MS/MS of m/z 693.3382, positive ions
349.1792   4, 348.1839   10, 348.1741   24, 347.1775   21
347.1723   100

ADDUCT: [2M+H]+
FORMULA: C17H22N4O4
INSTRUMENT: Bruker timsTOF Pro 2
COLLISION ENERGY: 20 eV
CCS: 257.0
